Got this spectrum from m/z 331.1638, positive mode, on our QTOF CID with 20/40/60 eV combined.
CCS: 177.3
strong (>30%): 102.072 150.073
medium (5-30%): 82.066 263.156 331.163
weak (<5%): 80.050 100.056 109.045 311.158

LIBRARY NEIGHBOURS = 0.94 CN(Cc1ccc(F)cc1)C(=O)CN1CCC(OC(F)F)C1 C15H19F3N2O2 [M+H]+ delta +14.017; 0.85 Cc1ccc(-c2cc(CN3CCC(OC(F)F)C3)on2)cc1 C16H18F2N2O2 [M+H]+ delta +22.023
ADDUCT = [M+H]+
CANDIDATE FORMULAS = C16H21F3N2O2 (+3.1 ppm), C9H24FN6O4P (-4.7 ppm), C21H21F3 (-9.1 ppm); 46 CHNOPSFCl formulas within 10 ppm
FORMULA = C16H21F3N2O2
FRAGMENTS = 263.156 C15H20FN2O+; 150.073 C6H10F2NO+; 102.072 C5H9FN+; 82.066 C5H8N+
SMILES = CCN(Cc1cccc(F)c1)C(=O)CN1CCC(OC(F)F)C1
